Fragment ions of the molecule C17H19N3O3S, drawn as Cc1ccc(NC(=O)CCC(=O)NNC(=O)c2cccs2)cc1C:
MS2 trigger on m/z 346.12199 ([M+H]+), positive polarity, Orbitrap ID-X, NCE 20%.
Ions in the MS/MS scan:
Mass;RA;annotation
204.10210;1.00;C12H14NO2+
225.03313;0.20;C9H9N2O3S+
110.98982;0.17;C5H3OS+
122.09638;0.06;C8H12N+
